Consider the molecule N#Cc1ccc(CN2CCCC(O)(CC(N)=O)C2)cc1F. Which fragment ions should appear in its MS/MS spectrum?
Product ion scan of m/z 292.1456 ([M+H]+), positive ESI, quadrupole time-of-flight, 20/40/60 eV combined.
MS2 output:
Mass|INTENSITY|ion
134.040|999|C8H5FN+
229.114|535|C14H14FN2+
274.135|529|C15H17FN3O+
292.147|368|C15H19FN3O2+
107.029|237|C7H4F+
163.067|49|C9H8FN2+
275.118|45|C15H16FN2O2+
96.081|43|C6H10N+
231.129|35|C14H16FN2+
108.025|31|
257.109|29|C15H14FN2O+
140.095|21|C7H12N2O+
Ion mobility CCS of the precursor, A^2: 169.4
